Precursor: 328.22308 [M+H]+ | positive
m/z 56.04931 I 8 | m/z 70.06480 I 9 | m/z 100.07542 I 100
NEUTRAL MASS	327.2158
FORMULA	C16H29N3O4
SMILES	CC(C)CC(C(=O)O)N1CCN(C(=O)CN2CCOCC2)CC1
INSTRUMENT	Orbitrap ID-X
COLLISION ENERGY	NCE 60%
